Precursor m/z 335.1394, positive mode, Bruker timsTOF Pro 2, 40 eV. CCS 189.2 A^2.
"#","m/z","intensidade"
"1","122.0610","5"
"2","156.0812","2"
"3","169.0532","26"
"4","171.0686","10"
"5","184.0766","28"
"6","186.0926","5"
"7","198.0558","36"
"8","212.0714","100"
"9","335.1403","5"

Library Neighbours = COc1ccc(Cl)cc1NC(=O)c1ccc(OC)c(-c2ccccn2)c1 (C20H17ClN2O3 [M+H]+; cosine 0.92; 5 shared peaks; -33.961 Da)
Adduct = [M+H]+
Candidate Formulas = C20H18N2O3 (+1.1 ppm), C18H20F2N2S (+1.8 ppm), C16H22F3O2P (+3.5 ppm); 65 CHNOPSFCl formulas within 10 ppm
Formula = C20H18N2O3
Fragments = 212.0714 C13H10NO2+; 198.0558 C12H8NO2+; 184.0766 C12H10NO+
Name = N-(4-hydroxy-3-methylphenyl)-4-methoxy-3-(pyridin-2-yl)benzamide
Smiles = COc1ccc(C(=O)Nc2ccc(O)c(C)c2)cc1-c1ccccn1
